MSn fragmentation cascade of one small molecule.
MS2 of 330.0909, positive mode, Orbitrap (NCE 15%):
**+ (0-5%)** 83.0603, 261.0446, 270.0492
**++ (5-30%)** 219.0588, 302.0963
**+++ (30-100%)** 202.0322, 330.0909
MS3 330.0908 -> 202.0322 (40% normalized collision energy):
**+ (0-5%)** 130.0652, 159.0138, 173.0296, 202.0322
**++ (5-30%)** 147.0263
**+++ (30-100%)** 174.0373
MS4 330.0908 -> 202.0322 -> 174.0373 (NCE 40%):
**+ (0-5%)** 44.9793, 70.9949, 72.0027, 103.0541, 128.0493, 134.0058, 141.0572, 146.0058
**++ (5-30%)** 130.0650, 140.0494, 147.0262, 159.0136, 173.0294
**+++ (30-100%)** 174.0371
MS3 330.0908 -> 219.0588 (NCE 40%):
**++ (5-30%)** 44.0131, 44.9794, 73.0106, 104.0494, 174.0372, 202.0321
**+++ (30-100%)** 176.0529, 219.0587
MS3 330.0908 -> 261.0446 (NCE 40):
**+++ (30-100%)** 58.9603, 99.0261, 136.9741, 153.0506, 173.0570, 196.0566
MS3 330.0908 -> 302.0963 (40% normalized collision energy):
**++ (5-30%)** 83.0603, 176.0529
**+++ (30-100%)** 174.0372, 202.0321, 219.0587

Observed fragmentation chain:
C16H16N3O3S+ -(C5H8N2O2)-> C11H8NOS+ -(CO)-> C10H8NS+
C16H16N3O3S+ -(C5H5NO2)-> C11H11N2OS+
C16H16N3O3S+ -(CO)-> C15H16N3O2S+
- Ion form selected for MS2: [M+H]+
- Which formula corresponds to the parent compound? C16H15N3O3S
- Tentative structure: C1(=O)CCC(NC(=O)c2cccc(-c3nc(C)cs3)c2)C(=O)N1
